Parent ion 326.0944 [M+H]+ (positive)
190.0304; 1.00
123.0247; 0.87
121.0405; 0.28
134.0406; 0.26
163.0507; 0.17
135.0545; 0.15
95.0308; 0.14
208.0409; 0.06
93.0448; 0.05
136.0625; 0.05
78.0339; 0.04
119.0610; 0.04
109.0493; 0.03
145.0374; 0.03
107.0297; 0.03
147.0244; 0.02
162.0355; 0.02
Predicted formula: C17H12FN3O3. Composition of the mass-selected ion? C17H13FN3O3+. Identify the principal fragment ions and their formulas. 190.0304 C10H5FNO2+; 163.0507 C8H7N2O2+; 136.0625 C7H8N2O+; 135.0545 C7H7N2O+; 134.0406 C8H5FN+; 95.0308 C6H4F+; 93.0448 C5H5N2+; 78.0339 C5H4N+. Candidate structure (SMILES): O=C(c1cc(-c2ccc(F)cc2)on1)N1CCOc2ncccc21. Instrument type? Bruker timsTOF Pro 2. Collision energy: 40 eV. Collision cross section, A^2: 176.5.
